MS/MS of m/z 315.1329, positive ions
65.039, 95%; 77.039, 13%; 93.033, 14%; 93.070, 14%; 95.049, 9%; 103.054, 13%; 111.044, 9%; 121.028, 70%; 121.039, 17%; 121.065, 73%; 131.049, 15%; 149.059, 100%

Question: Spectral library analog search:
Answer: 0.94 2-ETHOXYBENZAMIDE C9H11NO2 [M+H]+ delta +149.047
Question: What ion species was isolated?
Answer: [M+H]+
Question: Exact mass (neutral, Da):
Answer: 314.1267
Question: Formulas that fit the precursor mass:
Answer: C12H18F4N2O3 (+0.9 ppm), C17H18N2O4 (-3.3 ppm), C17H24ClFS (-4.8 ppm); 23 CHNOPSFCl formulas within 5 ppm
Question: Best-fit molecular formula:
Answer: C17H18N2O4
Question: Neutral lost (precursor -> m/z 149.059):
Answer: C8H10N2O2
Question: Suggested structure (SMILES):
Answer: CCOc1ccccc1C(=O)NN1C(=O)C2CC=CCC2C1=O
Question: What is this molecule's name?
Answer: N-(1,3-dioxo-1,3,3a,4,7,7a-hexahydro-2H-isoindol-2-yl)-2-ethoxybenzamide
Question: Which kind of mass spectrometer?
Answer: Orbitrap ID-X, MSn scans merged into one pseudo-MS2
Question: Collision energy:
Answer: NCE 15/20/40/60 merged
